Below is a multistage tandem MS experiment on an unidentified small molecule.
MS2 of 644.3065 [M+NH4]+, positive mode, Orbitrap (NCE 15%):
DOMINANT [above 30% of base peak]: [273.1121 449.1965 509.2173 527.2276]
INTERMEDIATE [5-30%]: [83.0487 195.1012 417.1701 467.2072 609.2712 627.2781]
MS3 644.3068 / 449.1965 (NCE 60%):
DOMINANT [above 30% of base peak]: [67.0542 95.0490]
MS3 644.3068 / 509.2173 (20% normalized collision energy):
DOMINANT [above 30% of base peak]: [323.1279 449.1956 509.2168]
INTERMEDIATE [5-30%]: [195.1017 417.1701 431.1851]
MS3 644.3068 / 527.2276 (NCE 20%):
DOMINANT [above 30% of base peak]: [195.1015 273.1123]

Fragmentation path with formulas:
C34H46NO11+, minus C7H17NO5 gives C27H29O6+
C34H46NO11+, minus C5H13NO3 gives C29H33O8+
C34H46NO11+, minus C5H11NO2 gives C29H35O9+
FORMULA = C34H42O11
SMILES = CC=C(C)C(=O)OC1C2(O)CC3=C4CC(=O)OC(c5ccoc5)C4(C)CCC3C(C)(C2=O)C(C(OC(C)=O)C(=O)OC)C1(C)C
